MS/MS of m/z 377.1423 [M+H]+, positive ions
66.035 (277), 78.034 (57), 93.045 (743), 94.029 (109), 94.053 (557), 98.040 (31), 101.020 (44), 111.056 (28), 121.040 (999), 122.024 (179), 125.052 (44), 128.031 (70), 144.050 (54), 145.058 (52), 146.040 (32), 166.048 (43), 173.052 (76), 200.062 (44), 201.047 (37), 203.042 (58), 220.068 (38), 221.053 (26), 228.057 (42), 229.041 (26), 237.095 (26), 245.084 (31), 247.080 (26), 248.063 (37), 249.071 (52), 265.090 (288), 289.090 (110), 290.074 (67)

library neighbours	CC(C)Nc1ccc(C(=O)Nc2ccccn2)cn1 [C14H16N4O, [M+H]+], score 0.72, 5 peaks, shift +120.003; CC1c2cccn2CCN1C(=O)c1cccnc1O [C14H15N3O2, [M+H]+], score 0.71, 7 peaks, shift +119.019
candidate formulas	C19H22FN2O3P (-0.5 ppm), C18H18F2N4O3 (+0.9 ppm), C21H26ClO2P (-2.3 ppm), C21H17FN4O2 (+3.9 ppm), C12H21ClN8O4 (-6.4 ppm); 114 CHNOPSFCl formulas within 10 ppm
formula	C18H18F2N4O3
fragments	121.040 C6H5N2O+, 94.053 C5H6N2+, 93.045 C5H5N2+
smiles	CC(=O)Nc1cc(NC(=O)c2ccnc(NC(=O)C(C)C)c2)c(F)cc1F
instrument	Bruker timsTOF Pro 2
collision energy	60 eV
ccs	181.4
